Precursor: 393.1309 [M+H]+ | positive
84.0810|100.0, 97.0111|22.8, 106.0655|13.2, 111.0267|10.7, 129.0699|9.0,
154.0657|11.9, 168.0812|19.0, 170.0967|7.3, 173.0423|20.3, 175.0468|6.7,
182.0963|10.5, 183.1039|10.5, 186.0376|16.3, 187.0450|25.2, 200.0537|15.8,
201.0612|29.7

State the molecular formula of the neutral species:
C19H24N2O3S2
Which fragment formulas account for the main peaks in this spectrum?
200.0537 C12H10NS+, 111.0267 C6H7S+, 106.0655 C7H8N+, 97.0111 C5H5S+, 84.0810 C5H10N+
Assigned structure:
Cc1ccc(S(=O)(=O)N2CCCCC2)cc1NC(=O)CCc1ccsc1
MS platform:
Bruker timsTOF Pro 2
Energy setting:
60 eV
CCS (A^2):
188.4
